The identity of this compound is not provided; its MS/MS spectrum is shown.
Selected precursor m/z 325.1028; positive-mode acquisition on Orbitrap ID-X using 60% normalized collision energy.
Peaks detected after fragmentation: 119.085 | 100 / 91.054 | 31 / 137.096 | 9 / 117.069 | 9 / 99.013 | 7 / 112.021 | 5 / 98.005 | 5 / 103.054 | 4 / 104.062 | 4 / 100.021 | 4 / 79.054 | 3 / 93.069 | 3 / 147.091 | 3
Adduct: [M+H]+
Formula: C15H20N2O2S2
Smiles: N(C)(CCc1nccs1)S(=O)(=O)c1c(C)cc(C)cc1C
Name: N,2,4,6-tetramethyl-N-[2-(1,3-thiazol-2-yl)ethyl]benzene-1-sulfonamide
